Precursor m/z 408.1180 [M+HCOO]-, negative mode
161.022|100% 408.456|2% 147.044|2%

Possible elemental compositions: C18H16F3N3O2 (+0.9 ppm), C8H14F5N9O2 (+2.0 ppm), C16H21N5OS2 (+2.9 ppm), C13H17ClF3N7 (+3.3 ppm); 97 CHNOPSFCl formulas within 10 ppm. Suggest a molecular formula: C18H16F3N3O2. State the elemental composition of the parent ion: C19H17F3N3O4-. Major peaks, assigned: 161.022 C7H4F3O-. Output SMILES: OC(COc1ccccc1C(F)(F)F)Cn1nccc1-c1ccncc1. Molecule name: 1-[5-(pyridin-4-yl)-1H-pyrazol-1-yl]-3-[2-(trifluoromethyl)phenoxy]propan-2-ol. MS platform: Bruker timsTOF Pro 2. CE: 20 eV. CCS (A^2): 207.5.
